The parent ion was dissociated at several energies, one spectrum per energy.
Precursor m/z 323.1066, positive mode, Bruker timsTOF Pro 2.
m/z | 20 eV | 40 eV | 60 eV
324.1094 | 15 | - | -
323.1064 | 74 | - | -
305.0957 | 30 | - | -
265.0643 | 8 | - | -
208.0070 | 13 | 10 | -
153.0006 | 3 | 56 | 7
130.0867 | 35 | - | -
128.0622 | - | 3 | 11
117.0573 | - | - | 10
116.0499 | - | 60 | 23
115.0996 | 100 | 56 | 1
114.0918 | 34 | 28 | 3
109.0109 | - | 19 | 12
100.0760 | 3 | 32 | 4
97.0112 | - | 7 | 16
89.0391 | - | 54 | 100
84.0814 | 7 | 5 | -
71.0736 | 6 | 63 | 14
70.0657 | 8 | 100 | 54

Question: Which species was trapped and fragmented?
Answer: [M+H]+
Question: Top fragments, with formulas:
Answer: 305.0957 C15H17N2O3S+, 208.0070 C9H6NO3S+, 153.0006 C7H5O2S+, 117.0573 C8H7N+, 116.0499 C8H6N+, 115.0996 C6H13NO+, 114.0918 C6H12NO+, 100.0760 C5H10NO+
Question: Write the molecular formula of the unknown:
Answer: C15H18N2O4S
Question: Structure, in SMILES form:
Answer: c1cnoc1-c1ccccc1S(=O)(=O)N1CC(C)OC(C)C1
Question: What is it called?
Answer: (2R,6S)-2,6-dimethyl-4-[2-(1,2-oxazol-5-yl)benzenesulfonyl]morpholine
